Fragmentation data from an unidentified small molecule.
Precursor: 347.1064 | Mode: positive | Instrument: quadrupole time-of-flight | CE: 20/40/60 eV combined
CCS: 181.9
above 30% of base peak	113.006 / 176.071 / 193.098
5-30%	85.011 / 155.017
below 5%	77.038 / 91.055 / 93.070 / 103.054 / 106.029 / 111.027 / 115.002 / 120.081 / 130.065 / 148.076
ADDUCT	[M+H]+
NEUTRAL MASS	346.0987
PRECURSOR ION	C17H19N2O4S+
FRAGMENTS	193.098 C10H13N2O2+, 176.071 C10H10NO2+, 155.017 C7H7O2S+, 85.011 C4H5S+
FORMULA	C17H18N2O4S
RDBE	10
GROUPS	carboxylic acid; amide; pyridine; thiophene
SMILES	O=C(O)CC(NC(=O)c1cc2c([nH]c1=O)CCCC2)c1cccs1
NAME	3-[(2-oxo-1,2,5,6,7,8-hexahydroquinolin-3-yl)formamido]-3-(thiophen-2-yl)propanoic acid
